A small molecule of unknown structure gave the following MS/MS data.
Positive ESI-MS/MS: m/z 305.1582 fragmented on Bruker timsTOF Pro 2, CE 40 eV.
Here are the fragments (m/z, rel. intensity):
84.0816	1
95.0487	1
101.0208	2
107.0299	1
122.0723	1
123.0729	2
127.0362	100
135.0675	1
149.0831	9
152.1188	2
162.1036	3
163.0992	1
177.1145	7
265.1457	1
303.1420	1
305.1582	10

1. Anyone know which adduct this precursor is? [M+H]+
2. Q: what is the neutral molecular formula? C16H18F2N4
3. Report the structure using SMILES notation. Fc1ccc(CNc2cc(N3CCCCC3)ncn2)cc1F
4. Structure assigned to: N-[(3,4-difluorophenyl)methyl]-6-(piperidin-1-yl)pyrimidin-4-amine
